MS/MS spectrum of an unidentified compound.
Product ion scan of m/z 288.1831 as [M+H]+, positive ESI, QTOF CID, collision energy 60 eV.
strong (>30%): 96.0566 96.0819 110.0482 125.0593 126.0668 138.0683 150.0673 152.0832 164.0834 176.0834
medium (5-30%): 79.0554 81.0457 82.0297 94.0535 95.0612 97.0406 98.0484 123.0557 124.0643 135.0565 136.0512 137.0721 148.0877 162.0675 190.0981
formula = C15H21N5O
smiles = COc1c(C)ncnc1N1CCC(Cn2cccn2)CC1
